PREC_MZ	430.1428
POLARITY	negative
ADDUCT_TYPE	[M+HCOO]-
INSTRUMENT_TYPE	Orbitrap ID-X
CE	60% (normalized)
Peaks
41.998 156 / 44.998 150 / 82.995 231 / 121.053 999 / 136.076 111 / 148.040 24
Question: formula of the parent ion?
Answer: C21H24N3O5S-
Question: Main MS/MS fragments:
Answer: 136.076 C8H10NO-, 121.053 C7H7NO-, 82.995 C4H3S-, 41.998 CNO-
Question: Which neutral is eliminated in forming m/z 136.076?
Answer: C13H14N2O4S
Question: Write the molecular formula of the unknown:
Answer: C20H23N3O3S
Question: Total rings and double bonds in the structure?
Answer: 11
Question: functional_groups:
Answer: amide, methoxy, urea, benzene ring, piperidine, pyrrolidine, thiophene
Question: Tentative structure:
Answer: COc1ccc(C)cc1NC(=O)N1CC2CC(NC(=O)c3cccs3)C1C2
